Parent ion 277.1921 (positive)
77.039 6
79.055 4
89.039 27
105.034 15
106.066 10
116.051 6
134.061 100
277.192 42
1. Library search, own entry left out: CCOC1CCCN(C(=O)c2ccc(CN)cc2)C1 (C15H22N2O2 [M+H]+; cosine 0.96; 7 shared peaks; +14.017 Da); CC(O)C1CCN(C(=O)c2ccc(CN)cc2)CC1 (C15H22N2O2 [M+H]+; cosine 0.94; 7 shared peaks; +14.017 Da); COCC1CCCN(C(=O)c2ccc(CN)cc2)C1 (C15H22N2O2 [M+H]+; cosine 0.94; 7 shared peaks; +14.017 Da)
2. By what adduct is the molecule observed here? [M+H]+
3. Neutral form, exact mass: 276.1838
4. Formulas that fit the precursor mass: C9H24N8S (+1.3 ppm), C15H29ClO2 (-2.8 ppm), C16H24N2O2 (+3.8 ppm); 9 CHNOPSFCl formulas within 10 ppm
5. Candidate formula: C16H24N2O2
6. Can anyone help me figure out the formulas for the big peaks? 134.061 C8H8NO+, 116.051 C8H6N+, 106.066 C7H8N+, 105.034 C7H5O+, 89.039 C7H5+
7. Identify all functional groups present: amide, primary amine, benzene ring, morpholine
8. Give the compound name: 1-{4-[3-(2-methylpropyl)morpholine-4-carbonyl]phenyl}methanamine
9. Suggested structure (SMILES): CC(C)CC1COCCN1C(=O)c1ccc(CN)cc1
10. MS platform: Bruker timsTOF Pro 2
11. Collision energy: 20/40/60 eV combined
